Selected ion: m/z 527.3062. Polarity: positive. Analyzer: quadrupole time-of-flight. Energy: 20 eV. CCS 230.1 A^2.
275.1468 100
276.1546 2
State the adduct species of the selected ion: [2M+Na]+
From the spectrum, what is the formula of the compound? C12H20N4O2
What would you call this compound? N-[(5-amino-1,3,4-oxadiazol-2-yl)methyl]-1-methylcycloheptane-1-carboxamide
Assigned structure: CC1(C(=O)NCc2nnc(N)o2)CCCCCC1
